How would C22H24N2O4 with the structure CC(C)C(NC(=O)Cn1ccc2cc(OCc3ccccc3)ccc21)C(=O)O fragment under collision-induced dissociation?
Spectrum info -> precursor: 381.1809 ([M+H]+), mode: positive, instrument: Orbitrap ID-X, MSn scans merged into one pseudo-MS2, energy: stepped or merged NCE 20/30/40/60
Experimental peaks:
m/z:
51.0229; 63.0228; 65.0385; 89.0385; 90.0463; 91.0541; 94.0650; 105.0698; 117.0572; 145.0522; 208.1121; 236.1070; 237.1233; 335.1752; 353.1856; 381.1805
Relative intensity:
3; 3; 30; 5; 4; 100; 5; 4; 16; 14; 6; 99; 8; 19; 7; 15
